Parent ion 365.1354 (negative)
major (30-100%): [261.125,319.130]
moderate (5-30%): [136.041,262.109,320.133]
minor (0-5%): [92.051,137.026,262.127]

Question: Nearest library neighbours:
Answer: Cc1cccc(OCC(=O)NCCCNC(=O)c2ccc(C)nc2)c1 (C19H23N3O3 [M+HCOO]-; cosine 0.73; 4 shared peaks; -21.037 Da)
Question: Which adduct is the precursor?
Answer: [M+HCOO]-
Question: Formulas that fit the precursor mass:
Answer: C16H20N2O5 (-0.1 ppm), C17H24N2S2 (-2.8 ppm), C13H21FN2O6 (-3.6 ppm), C14H25FN2OS2 (-6.4 ppm), C19H22ClFO (+9.0 ppm); 47 CHNOPSFCl formulas within 10 ppm
Question: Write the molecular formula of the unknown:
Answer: C16H20N2O5
Question: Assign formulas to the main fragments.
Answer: 319.130 C16H19N2O5-, 262.109 C14H16NO4-, 261.125 C14H17N2O3-, 136.041 C7H6NO2-
Question: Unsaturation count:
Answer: 8
Question: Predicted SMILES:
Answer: NC(=O)COc1cccc(C(=O)N2CCOCC23CCOC3)c1
Question: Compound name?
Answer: 2-(3-{2,9-dioxa-6-azaspiro[4.5]decane-6-carbonyl}phenoxy)acetamide
Question: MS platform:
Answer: Bruker timsTOF Pro 2
Question: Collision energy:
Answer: 20/40/60 eV combined
Question: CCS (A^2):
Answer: 181.4
